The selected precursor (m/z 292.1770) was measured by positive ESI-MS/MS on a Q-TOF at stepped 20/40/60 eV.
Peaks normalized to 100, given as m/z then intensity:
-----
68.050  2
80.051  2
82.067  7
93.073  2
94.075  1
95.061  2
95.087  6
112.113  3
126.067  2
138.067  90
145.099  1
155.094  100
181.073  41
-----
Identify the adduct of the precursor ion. [M+H]+. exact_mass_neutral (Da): 291.1695. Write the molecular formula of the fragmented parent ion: C14H22N5O2+. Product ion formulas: 181.073 C7H9N4O2+, 155.094 C6H11N4O+, 138.067 C6H8N3O+, 112.113 C7H14N+, 95.087 C7H11+, 82.067 C5H8N+. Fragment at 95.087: C7H11+. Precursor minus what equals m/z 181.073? C7H13N. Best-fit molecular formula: C14H21N5O2. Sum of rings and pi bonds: 7. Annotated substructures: urea. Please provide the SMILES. CC1CC=CCC1NC(=O)NCc1n[nH]c(=O)n1C1CC1.
